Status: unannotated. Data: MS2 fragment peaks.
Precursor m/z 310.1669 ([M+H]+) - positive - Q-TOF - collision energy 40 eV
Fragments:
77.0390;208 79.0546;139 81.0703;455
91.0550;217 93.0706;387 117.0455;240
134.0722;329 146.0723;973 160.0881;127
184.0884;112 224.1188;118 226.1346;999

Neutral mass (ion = [M+H]+): 310.1669 - 1.0073 = 309.1596 Da.
Candidates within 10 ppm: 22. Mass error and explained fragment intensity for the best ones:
C14H20FN5O2 -1.6 ppm, 71%
C17H19N5O +2.1 ppm, 100%
C15H24N3O2P -3.2 ppm, 71%
C16H24ClN3O -3.8 ppm, 71%
C14H23N5OS -8.8 ppm, 71%
Given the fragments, C17H19N5O is the most plausible formula (+2.1 ppm; RDBE 11).
Consistent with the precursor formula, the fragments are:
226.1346 C14H16N3+, loss of C3H4N2O
146.0723 C8H8N3+, loss of C9H12N2O
134.0722 C7H8N3+, loss of C10H12N2O
93.0706 C7H9+, loss of C10H11N5O
81.0703 C6H9+, loss of C11H11N5O
Explained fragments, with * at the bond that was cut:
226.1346 *C12CCCC1CN(c1ccc(C#N)c(C)n1)C2
134.0722 *N(*)c1ccc(C#N)c(C)n1
Candidate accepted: Cc1noc(C23CCCC2CN(c2ccc(C#N)c(C)n2)C3)n1, C17H19N5O.
